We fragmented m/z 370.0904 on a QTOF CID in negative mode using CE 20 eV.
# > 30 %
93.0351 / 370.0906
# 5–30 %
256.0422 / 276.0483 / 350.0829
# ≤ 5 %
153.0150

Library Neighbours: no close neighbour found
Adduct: [M-H]-
Formula: C20H15F2NO4
Fragments: 350.0829 C20H13FNO4-; 276.0483 C14H8F2NO3-; 93.0351 C6H5O-
Smiles: O=C(NC1COc2cc(F)cc(F)c21)c1occc1COc1ccccc1
